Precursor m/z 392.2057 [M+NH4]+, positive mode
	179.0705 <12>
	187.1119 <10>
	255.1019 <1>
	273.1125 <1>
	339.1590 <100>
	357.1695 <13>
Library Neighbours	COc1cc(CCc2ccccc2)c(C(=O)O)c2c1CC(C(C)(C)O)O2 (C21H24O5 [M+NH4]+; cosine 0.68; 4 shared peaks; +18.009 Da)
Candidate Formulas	C10H19F5N10 (+1.2 ppm), C21H26O6 (-2.8 ppm), C17H28ClFN4S (+3.1 ppm), C14H26N6O4S (-4.7 ppm); 41 CHNOPSFCl formulas within 5 ppm
Formula	C21H26O6
Fragments	357.1695 C21H25O5+, 339.1590 C21H23O4+, 187.1119 C13H15O+, 179.0705 C10H11O3+
Groups	alcohol; methoxy; benzene ring
Smiles	COc1cc(CCc2ccc(OCC(O)C(C)(C)O)cc2)cc2c1OCO2
Name	1-[4-[2-(7-methoxy-1,3-benzodioxol-5-yl)ethyl]phenoxy]-3-methylbutane-2,3-diol
Instrument	Orbitrap ID-X
Collision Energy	NCE 15
